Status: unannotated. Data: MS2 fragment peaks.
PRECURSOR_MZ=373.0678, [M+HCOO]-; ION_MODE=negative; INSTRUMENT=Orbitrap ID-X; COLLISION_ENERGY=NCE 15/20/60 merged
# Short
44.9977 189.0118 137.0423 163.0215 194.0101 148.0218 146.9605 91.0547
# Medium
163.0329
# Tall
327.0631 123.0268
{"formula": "C17H16N2OS2", "smiles": "Cc1ccc(SCC(=O)Nc2ccc3nc(C)sc3c2)cc1"}
